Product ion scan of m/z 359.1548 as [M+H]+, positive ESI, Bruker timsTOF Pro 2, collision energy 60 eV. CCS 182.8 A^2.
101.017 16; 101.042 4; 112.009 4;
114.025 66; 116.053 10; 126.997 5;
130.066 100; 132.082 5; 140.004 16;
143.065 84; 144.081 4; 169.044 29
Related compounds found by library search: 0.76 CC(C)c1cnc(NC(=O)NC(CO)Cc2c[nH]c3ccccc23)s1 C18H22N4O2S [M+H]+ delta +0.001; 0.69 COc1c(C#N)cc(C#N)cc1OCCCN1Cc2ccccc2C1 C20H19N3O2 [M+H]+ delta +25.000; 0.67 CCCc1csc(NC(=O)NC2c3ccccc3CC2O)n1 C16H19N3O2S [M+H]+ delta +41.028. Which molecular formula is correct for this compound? C18H22N4O2S. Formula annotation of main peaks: 169.044 C7H9N2OS+; 143.065 C6H11N2S+; 140.004 C5H4N2OS+; 132.082 C9H10N+; 130.066 C9H8N+; 126.997 C4H3N2OS+; 114.025 C4H6N2S+; 101.017 C3H5N2S+. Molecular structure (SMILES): CCCc1cnc(NC(=O)NC(CO)Cc2c[nH]c3ccccc23)s1.
